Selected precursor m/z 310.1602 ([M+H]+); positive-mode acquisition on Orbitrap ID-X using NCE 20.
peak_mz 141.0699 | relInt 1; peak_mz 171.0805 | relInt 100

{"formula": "C20H20FNO", "fragments": "171.0805 C12H11O+", "groups": "methoxy, secondary amine, benzene ring, aryl fluoride", "smiles": "COc1ccc2ccccc2c1CNCCc1ccccc1F"}
